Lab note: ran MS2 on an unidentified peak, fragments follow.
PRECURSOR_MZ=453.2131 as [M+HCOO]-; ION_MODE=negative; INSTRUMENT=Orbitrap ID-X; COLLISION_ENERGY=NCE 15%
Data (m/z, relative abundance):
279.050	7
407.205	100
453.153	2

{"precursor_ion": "C23H33O9-", "formula": "C22H32O7", "smiles": "CC(=O)OC1C(O)C2C(C)C3=CC(=O)OC3(O)CC2C2(C)CCCC(C)(CO)C12"}
